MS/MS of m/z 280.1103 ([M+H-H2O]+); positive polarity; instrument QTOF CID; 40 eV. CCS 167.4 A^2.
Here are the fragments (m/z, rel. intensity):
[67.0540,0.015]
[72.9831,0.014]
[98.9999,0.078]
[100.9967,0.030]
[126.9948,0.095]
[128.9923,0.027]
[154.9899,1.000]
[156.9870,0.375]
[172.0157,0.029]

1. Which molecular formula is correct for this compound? C15H20ClNO3
2. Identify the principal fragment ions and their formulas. 154.9899 C7H4ClO2+; 126.9948 C6H4ClO+; 98.9999 C5H4Cl+
3. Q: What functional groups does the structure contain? amide, alcohol, benzene ring, aryl chloride
4. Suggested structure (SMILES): CC(C)Oc1ccc(C(=O)NC2CC(C)(O)C2)c(Cl)c1
